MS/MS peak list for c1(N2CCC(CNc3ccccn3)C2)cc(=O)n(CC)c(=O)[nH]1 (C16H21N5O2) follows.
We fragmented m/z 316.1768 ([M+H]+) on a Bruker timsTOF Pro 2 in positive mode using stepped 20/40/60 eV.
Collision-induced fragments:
[78.0342,10] <C5H4N+>
[84.0811,4] <C5H10N+>
[95.0609,5] <C5H7N2+>
[107.0607,34] <C6H7N2+>
[119.0608,12] <C7H7N2+>
[133.0764,33] <C8H9N2+>
[159.0922,5] <C10H11N2+>
[161.1078,17] <C10H13N2+>
[178.1342,6] <C10H16N3+>
[202.1334,3]
[204.1132,4] <C11H14N3O+>
[228.1133,13]
[245.1401,7]
[271.1190,7] <C14H15N4O2+>
[273.1708,10]
[316.1773,100] <C16H22N5O2+>
CCS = 171.4
